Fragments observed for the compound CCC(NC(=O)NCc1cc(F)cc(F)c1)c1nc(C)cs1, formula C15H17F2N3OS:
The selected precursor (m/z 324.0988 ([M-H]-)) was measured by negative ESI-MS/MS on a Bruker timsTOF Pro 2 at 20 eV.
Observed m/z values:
98.0069/59,
113.0197/20,
140.0320/16,
168.0247/100,
168.0313/35,
225.0842/19,
279.1218/4,
324.0980/13
CCS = 176.9
